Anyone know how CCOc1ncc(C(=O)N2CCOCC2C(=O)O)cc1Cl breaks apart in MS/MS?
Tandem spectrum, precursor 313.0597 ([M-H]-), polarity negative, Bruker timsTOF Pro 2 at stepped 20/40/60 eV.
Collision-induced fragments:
over 30%: 127.9905 [C5H3ClNO-]; 156.0221 [C7H7ClNO-]; 200.0121
5 to 30%: 269.0695 [C12H14ClN2O3-]
up to 5%: 313.0596 [C13H14ClN2O5-]
Collision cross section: 236.0
